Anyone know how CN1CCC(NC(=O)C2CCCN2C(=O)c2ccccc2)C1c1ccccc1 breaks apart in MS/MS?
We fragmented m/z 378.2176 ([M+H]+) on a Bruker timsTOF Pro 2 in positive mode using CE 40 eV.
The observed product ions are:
- MAJOR: 105.0338 [C7H5O+]
- MODERATE: 77.0386 [C6H5+] 160.1125 [C11H14N+] 174.0916 [C11H12NO+]
